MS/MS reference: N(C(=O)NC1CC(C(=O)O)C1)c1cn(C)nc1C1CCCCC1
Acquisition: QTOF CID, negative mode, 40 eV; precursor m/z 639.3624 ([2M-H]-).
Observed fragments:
m/e,INTENSITY,ion
114.056,0.11,C5H8NO2-
140.035,0.06,C6H6NO3-
319.177,1.00,C16H23N4O3-
Ion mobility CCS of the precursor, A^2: 254.8
